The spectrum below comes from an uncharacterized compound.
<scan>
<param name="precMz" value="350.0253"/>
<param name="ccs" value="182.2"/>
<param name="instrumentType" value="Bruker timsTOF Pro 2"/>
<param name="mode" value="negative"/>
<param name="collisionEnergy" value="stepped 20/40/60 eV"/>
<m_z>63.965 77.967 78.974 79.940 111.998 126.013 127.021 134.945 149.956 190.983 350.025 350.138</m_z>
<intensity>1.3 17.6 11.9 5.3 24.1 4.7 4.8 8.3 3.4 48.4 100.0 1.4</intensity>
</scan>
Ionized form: [M-H]-
Annotated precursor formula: C12H11F3N3O2S2-
The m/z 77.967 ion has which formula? NO2S-
Formula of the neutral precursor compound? C12H12F3N3O2S2
Unsaturation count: 7
Structural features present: sulfonamide; benzene ring; thiazole; trifluoromethyl
Resolved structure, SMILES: CN(Cc1ccc(C(F)(F)F)cc1)c1ncc(S(N)(=O)=O)s1
